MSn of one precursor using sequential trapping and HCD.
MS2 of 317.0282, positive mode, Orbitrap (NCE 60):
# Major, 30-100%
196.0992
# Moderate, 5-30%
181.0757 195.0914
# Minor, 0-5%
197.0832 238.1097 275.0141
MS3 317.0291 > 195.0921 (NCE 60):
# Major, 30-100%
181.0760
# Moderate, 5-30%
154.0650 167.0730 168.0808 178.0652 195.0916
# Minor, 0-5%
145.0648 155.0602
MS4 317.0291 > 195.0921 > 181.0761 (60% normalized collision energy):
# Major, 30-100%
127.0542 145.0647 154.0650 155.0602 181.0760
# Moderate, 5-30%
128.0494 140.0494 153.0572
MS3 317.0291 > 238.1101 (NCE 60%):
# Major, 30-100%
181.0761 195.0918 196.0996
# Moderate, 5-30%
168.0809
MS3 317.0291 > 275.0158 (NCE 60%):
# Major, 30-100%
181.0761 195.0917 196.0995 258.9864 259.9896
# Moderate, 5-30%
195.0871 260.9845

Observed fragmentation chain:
C15H14BrN2O+ -(C2H3BrO)-> C13H11N2+ -(CH2)-> C12H9N2+
C15H14BrN2O+ -(Br)-> C15H14N2O+
C15H14BrN2O+ -(C2H2O)-> C13H12BrN2+
Question: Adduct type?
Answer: [M+H]+
Question: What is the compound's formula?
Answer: C15H13BrN2O
Question: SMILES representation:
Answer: CC(=O)Nc1ccc2c(c1)c1cc(Br)ccc1n2C
Question: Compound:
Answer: N-(6-bromo-9-methyl-9H-carbazol-3-yl)acetamide
